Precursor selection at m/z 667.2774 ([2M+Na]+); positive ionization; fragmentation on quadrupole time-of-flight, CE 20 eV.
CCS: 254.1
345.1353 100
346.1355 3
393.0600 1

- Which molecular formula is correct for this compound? C17H23ClN2O2
